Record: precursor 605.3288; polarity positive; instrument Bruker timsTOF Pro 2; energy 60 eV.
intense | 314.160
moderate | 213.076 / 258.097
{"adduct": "[2M+Na]+", "neutral_mass": "291.1695", "formula": "C14H21N5O2", "fragments": "314.160 C14H21N5NaO2+, 258.097 C10H13N5NaO2+, 213.076 C9H10N4NaO+", "smiles": "CC1CN(C(=O)Nc2nn(C(C)(C)C)cc2C#N)CCO1"}
